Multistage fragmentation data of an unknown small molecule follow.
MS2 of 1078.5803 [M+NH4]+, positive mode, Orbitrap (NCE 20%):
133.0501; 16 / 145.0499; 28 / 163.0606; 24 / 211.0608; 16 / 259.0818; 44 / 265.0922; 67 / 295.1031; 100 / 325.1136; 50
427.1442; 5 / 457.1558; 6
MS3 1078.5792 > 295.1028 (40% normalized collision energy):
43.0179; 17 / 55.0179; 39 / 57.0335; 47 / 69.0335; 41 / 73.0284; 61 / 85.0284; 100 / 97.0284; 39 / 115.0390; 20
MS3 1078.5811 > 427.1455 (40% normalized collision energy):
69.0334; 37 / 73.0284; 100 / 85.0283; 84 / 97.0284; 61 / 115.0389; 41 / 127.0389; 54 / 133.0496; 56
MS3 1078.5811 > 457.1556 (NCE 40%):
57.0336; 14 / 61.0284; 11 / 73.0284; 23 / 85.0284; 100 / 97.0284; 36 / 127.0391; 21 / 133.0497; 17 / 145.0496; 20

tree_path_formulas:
C52H88NO22+ -(C41H69NO13)-> C11H19O9+
formula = C52H84O22
np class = Terpenoids > Triterpenoids > Oleanane triterpenoids
smiles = C1(OC2OC(CO)C(O)C(O)C2O)C(OC2CCC3(C)C(CCC4(C)C3CC=C3C5CC(C)(C)CCC5(C(=O)O)C(O)CC34C)C2(C)C)OC(COC2OCC(O)C(O)C2OC2OCC(O)C(O)C2O)C(O)C1O
reported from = Pithecellobium dulce, Albizia inundata
